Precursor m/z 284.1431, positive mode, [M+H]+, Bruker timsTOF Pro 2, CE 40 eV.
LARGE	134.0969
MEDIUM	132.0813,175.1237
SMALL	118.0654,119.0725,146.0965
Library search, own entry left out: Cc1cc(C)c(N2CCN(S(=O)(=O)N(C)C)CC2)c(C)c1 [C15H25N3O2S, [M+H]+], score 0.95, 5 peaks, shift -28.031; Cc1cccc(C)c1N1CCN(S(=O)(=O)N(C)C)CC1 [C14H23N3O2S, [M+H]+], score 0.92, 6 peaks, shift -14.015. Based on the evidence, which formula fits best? C13H21N3O2S. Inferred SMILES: Cc1ccccc1N1CCN(S(=O)(=O)N(C)C)CC1. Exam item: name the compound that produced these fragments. N,N-dimethyl-4-(2-methylphenyl)piperazine-1-sulfonamide.
